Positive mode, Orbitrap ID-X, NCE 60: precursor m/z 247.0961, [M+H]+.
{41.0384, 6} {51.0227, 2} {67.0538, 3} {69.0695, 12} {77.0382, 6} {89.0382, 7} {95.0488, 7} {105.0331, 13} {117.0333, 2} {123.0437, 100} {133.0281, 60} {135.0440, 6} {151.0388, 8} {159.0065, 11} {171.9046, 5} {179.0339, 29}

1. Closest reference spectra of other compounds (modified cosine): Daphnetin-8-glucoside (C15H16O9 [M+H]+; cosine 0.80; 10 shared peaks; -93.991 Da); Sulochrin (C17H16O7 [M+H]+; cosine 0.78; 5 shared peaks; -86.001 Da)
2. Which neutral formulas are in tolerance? C14H14O4 (-1.6 ppm), C9H15ClN4O2 (+1.9 ppm), C8H15N4O3P (+2.6 ppm), C15H15FS (+4.0 ppm), C7H11FN6O3 (+4.7 ppm); 9 CHNOPSFCl formulas within 5 ppm
3. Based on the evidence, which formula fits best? C14H14O4
4. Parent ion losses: C5H8 (isoprene (C5H8)) to 179.0339
5. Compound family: Phenylpropanoids and polyketides / Coumarins and derivatives
6. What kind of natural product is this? Shikimates and Phenylpropanoids > Coumarins > Simple coumarins
7. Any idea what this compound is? Prenyletin
8. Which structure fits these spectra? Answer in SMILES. CC(C)=CCOc1cc2oc(=O)ccc2cc1O
9. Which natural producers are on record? Pterocaulon polystachyum, Haplopappus multifolius, Bupleurum fruticosum, among others
